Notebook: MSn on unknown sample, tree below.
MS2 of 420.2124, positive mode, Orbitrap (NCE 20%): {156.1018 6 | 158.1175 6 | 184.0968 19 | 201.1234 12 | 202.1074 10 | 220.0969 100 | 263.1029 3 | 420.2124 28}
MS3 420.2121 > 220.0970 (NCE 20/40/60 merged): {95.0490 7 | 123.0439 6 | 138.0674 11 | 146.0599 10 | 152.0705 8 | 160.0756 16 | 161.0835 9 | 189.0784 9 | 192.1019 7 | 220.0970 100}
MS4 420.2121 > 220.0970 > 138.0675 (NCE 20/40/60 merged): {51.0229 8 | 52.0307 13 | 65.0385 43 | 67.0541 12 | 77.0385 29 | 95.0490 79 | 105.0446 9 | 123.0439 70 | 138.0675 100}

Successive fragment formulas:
C21H30N3O6+ -(C9H16N2O3)-> C12H14NO3+ -(C4H4NO)-> C8H10O2+
- What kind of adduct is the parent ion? [M+H]+
- Elemental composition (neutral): C21H29N3O6
- 2D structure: C1CC(C(=O)OCC)CCN1C(=O)NC1CC(=O)N(c2ccc(OC)c(OC)c2)C1
